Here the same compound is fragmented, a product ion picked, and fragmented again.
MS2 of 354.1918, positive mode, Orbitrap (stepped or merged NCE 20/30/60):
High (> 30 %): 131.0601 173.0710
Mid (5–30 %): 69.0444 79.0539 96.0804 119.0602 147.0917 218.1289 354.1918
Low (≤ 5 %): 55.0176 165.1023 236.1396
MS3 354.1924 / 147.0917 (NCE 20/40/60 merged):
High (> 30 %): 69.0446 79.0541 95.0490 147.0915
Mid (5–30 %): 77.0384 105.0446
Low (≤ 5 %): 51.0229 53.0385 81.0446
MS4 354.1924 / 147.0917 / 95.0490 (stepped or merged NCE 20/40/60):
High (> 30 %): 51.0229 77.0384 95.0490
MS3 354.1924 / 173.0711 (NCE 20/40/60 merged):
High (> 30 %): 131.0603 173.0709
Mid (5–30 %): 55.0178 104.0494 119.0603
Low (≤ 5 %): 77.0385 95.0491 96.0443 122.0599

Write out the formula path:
C19H24N5O2+, minus C10H13N3O2 gives C9H11N2+
C19H24N5O2+, minus C9H15N3O gives C10H9N2O+
Question: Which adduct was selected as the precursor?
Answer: [M+H]+
Question: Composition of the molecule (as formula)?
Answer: C19H23N5O2
Question: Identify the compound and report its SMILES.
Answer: O=C(CCn1ccc2cccnc21)NC1CC(Cn2cccn2)CC1O
